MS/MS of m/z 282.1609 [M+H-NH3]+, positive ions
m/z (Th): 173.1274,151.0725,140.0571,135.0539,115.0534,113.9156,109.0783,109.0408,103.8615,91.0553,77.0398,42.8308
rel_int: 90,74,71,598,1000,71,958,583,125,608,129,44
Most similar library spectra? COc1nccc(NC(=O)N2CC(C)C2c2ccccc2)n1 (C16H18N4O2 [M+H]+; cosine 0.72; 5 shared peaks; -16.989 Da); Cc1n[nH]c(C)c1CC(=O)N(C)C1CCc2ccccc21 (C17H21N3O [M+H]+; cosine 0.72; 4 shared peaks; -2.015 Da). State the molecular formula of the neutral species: C17H22N4O. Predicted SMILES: C(C)(C)c1nn(C)cc1C(=O)NC1Cc2ccccc2C1N. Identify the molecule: N-[(1R,2R)-1-amino-2,3-dihydro-1H-inden-2-yl]-1-methyl-3-(propan-2-yl)-1H-pyrazole-4-carboxamide. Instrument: Bruker timsTOF Pro 2. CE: 60 eV. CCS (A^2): 178.1.
